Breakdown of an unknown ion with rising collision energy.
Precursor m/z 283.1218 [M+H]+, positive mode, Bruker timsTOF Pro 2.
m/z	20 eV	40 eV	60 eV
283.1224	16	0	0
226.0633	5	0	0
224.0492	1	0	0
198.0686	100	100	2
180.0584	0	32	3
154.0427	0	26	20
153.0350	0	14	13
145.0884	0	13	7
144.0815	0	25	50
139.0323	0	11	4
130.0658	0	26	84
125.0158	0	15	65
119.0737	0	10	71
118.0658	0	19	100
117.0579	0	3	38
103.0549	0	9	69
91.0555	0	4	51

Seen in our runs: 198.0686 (C10H13ClNO+) tops the low-energy scan, 118.0658 (C8H8N+) tops the high-energy scan.
FRAGMENTS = 198.0686 C10H13ClNO+, 180.0584 C10H11ClN+, 154.0427 C8H9ClN+, 145.0884 C10H11N+, 144.0815 C10H10N+, 139.0323 C8H8Cl+, 130.0658 C9H8N+, 125.0158 C7H6Cl+
FORMULA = C14H19ClN2O2
SMILES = CCC(N)C(=O)N1CCOC(c2ccccc2Cl)C1
NAME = (2S)-2-amino-1-[2-(2-chlorophenyl)morpholin-4-yl]butan-1-one
